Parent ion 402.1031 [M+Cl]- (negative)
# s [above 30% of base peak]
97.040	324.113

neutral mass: 367.1332
formula: C20H18FN3O3
smiles: Cc1cc(NC(=O)C(Cc2ccccc2)NC(=O)c2ccc(F)cc2)no1
instrument: Orbitrap ID-X
collision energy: merged NCE 20/30/60
